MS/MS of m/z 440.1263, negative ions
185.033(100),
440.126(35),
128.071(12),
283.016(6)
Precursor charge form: [M-H]-. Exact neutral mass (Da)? 441.1334. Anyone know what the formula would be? C20H22F3N3O3S. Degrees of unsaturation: 10. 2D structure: c1(Nc2cccc(C(F)(F)F)c2)nc(CC(=O)N2CCC(C(=O)OCC)CC2)cs1. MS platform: Orbitrap ID-X. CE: stepped or merged NCE 20/60.
